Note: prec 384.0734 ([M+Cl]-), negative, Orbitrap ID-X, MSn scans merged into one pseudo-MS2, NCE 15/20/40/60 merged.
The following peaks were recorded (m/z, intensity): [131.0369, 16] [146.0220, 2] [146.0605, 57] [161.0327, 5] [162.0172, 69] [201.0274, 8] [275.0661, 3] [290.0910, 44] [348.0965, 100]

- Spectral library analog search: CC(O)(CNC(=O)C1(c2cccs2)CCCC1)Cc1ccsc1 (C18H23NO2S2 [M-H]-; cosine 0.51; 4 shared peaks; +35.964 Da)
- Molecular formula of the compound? C17H14F3N3O2
- Annotate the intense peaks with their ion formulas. 348.0965 C17H13F3N3O2-; 290.0910 C15H11F3N3-; 161.0327 C6H4F3N2-; 146.0605 C9H8NO-
- Losses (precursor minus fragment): ClH (hydrogen chloride) to 348.0965
- Library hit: EiM08-38345
- Which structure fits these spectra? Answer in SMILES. O=C(COc1cccc2c1ccn2C)Nc1ccc(C(F)(F)F)nc1
